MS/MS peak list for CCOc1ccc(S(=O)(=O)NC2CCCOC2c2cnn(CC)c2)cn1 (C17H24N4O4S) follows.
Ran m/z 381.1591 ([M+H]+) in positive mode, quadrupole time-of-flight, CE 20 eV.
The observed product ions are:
dominant, above 30% of base peak: 381.1601,285.0907,195.1371,179.1187,170.0277,98.0607 | intermediate, 5-30%: 99.0681,97.0766
CCS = 191.6
